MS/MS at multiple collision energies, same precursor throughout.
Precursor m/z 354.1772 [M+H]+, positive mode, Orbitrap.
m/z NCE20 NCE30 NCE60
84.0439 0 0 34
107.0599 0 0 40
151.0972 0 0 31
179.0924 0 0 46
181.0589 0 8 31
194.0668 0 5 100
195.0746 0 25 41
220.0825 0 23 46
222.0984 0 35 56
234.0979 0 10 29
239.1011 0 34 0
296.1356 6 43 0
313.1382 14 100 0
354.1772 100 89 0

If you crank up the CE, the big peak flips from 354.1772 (C15H24N5O5+) to 194.0668 (C7H8N5O2+).
Question: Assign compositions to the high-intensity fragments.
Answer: 313.1382 C12H19N5O5+, 296.1356 C12H18N5O4+, 234.0979 C10H12N5O2+, 222.0984 C9H12N5O2+, 220.0825 C9H10N5O2+, 195.0746 C7H9N5O2+, 194.0668 C7H8N5O2+, 181.0589 C6H7N5O2+
Question: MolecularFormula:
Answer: C15H23N5O5
Question: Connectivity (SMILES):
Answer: C(C(O)COCC=C)n1c(NCC(C)O)nc2c1c(=O)[nH]c(=O)n2C
Question: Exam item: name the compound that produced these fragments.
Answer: 7-(3-(allyloxy)-2-hydroxypropyl)-8-((2-hydroxypropyl)amino)-3-methyl-1H-purine-2,6(3H,7H)-dione
